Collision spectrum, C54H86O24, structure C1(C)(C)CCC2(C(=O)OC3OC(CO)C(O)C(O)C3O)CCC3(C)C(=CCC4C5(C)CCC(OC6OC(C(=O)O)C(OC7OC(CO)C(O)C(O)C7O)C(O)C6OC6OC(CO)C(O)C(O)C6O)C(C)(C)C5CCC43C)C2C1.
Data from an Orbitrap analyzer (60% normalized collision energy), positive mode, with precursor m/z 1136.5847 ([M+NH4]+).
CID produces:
HIGH (30-100%): 81.070 [C6H9+] 85.028 [C4H5O2+] 95.085 107.085 109.101 119.085 141.018 [C6H5O4+] 149.132 201.163.
